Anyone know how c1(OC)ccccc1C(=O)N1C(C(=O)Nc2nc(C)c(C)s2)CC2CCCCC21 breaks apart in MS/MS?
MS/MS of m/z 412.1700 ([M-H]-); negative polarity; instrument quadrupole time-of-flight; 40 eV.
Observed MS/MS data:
126.0258,12% 127.0333,32% 141.0492,16% 144.0451,10% 226.1232,10% 326.1521,100% 412.1714,46%
Ion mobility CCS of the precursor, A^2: 201.9
